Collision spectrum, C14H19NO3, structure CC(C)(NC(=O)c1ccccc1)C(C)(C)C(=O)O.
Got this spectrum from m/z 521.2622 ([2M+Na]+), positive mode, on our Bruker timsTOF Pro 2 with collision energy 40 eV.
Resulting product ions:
[
144.043 31,
145.027 5,
215.070 8,
272.126 100
]
